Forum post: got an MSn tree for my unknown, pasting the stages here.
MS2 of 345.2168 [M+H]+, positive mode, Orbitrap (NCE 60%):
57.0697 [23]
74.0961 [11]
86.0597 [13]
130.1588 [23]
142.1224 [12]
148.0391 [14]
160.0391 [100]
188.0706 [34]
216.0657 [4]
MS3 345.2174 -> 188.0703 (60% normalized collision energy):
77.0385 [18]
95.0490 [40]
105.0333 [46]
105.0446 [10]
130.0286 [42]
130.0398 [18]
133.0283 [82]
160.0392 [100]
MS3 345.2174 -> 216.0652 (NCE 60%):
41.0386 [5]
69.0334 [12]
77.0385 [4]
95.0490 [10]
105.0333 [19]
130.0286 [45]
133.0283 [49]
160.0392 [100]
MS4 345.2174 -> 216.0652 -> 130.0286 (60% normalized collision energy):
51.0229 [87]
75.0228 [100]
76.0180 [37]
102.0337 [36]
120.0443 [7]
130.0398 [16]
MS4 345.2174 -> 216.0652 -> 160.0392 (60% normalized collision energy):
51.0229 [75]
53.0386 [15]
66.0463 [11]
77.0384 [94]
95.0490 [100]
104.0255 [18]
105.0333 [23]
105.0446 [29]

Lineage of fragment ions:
C20H29N2O3+ -(C9H19NO)-> C11H10NO2+
C20H29N2O3+ -(C8H19N)-> C12H10NO3+ -(C4H6O2)-> C8H4NO+
C20H29N2O3+ -(C8H19N)-> C12H10NO3+ -(C3H4O)-> C9H6NO2+
{"formula": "C20H28N2O3", "smiles": "CC(C)CN(CC(C)C)C(=O)CCCN1C(=O)c2ccccc2C1=O"}
